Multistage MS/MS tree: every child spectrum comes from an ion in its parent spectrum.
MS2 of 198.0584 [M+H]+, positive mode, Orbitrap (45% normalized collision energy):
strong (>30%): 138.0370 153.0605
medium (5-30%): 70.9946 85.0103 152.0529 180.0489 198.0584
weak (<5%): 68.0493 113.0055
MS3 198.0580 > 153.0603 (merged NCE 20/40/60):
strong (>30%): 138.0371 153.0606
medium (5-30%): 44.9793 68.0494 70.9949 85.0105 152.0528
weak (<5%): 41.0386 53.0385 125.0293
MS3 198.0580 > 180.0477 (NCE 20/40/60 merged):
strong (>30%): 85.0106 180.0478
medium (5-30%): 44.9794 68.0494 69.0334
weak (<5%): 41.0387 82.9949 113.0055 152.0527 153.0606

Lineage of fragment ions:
C9H12NO2S+ -(CHO2)-> C8H11NS+
C9H12NO2S+ -(H2O)-> C9H10NOS+
Chemical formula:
C9H11NO2S
Propose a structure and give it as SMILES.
O=C(O)Cc1sc(C2CC2)nc1C
Q: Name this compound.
2-(2-cyclopropyl-4-methyl-1,3-thiazol-5-yl)acetic acid
